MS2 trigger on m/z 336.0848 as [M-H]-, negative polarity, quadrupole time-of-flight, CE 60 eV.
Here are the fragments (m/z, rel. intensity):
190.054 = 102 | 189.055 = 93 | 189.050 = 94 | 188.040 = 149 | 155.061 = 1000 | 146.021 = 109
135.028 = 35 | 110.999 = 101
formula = C15H19N3O2S2
smiles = Cc1ccccc1-c1cnc(NC(=O)NC(C)CS(C)=O)s1
name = 3-(1-methanesulfinylpropan-2-yl)-1-[5-(2-methylphenyl)-1,3-thiazol-2-yl]urea
